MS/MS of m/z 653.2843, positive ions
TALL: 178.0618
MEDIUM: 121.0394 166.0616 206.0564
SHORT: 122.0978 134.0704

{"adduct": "[2M+H]+", "neutral_mass": "326.1379", "formula": "C17H18N4O3", "smiles": "Cc1ccc(NC(=O)Cn2c(=O)c(C#N)c(C)n(C)c2=O)c(C)c1", "instrument": "Bruker timsTOF Pro 2", "collision_energy": "60 eV", "ccs": "240.9"}
